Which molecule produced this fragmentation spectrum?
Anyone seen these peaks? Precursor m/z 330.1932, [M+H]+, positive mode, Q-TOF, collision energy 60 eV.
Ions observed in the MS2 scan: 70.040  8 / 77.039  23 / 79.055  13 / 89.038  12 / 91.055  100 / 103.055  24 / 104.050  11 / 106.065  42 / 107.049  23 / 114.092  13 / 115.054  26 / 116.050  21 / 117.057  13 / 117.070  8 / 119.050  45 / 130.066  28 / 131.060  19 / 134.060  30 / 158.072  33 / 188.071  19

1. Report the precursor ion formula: C17H24N5O2+
2. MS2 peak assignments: 134.060 C8H8NO+, 130.066 C9H8N+, 119.050 C8H7O+, 106.065 C7H8N+, 91.055 C7H7+
3. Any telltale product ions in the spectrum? 91.055 = benzyl/tropylium, 77.039 = phenyl
4. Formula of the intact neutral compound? C17H23N5O2
5. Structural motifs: amide, benzene ring
6. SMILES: CCC(C)NC(=O)c1cccc(CNC(=O)CCn2cncn2)c1
